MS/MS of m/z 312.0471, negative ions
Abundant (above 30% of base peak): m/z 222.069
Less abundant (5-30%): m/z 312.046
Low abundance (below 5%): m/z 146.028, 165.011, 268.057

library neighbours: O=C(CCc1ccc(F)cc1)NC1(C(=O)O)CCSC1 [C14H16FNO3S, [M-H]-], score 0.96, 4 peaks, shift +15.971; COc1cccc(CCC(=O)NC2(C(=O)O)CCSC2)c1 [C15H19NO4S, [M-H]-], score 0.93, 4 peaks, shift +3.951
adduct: [M-H]-
candidate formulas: C14H16ClNO3S (+1.4 ppm), C9H17Cl2N5OS (+4.1 ppm), C7H12F5N3O3S (+7.7 ppm), C7H10F3N7O2S (-8.0 ppm), C8H16Cl2F3N3O2 (-8.9 ppm); 70 CHNOPSFCl formulas within 10 ppm
formula: C14H16ClNO3S
neutral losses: CO2 (carbon dioxide) to 268.057
smiles: O=C(CCc1ccccc1Cl)NC1(C(=O)O)CCSC1
instrument: Bruker timsTOF Pro 2
collision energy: stepped 20/40/60 eV
ccs: 243.9
